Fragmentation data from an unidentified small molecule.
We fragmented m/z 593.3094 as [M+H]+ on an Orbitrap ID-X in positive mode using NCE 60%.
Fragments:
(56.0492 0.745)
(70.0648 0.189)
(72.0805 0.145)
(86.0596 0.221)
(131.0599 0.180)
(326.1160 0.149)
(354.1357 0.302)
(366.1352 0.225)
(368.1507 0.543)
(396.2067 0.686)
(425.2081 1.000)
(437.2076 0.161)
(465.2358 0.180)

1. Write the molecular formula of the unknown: C32H36N10O2
2. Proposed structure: C(COc1cccc(-c2nc3ccc(-c4nc5ccc(N6CCN(C)CC6)cc5[nH]4)cc3[nH]2)c1)CC(=O)NCCCN=[N+]=[N-]
3. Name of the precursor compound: Targapremir-210
